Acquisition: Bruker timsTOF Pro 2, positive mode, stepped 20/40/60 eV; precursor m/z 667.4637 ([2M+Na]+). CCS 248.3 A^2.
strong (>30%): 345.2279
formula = C17H30N4O2
